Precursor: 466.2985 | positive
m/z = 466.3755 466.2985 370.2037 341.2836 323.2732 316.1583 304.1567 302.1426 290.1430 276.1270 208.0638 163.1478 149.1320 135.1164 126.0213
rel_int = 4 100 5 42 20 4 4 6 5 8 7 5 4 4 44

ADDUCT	[M+H-H2O]+
NEUTRAL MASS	483.3018
FORMULA	C26H45NO5S
PRECURSOR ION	C26H44NO4S+
FRAGMENTS	341.2836 C24H37O+, 323.2732 C24H35+, 302.1426 C14H24NO4S+, 290.1430 C13H24NO4S+, 276.1270 C12H22NO4S+, 208.0638 C7H14NO4S+, 163.1478 C12H19+, 126.0213 C2H8NO3S+
CLASS	Lipids and lipid-like molecules > Steroids and steroid derivatives
NP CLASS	Terpenoids; Steroids; Cholane steroids
NAME	Taurolithocholic acid
SMILES	CC(CCC(=O)NCCS(=O)(=O)O)C1CCC2C3CCC4CC(O)CCC4(C)C3CCC12C
MAIN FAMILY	Hominidae
INSTRUMENT	Orbitrap ID-X
COLLISION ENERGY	20% (normalized)
